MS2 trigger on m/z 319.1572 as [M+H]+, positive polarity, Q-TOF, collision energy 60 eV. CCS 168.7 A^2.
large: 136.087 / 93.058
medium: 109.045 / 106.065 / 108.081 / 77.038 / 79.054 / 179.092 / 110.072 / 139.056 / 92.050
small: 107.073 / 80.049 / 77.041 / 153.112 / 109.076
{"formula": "C16H19FN4O2", "groups": "amide, methoxy, benzene ring, aryl fluoride", "smiles": "COc1ccc(F)cc1CC(=O)NC1CCc2nnn(C)c2C1"}
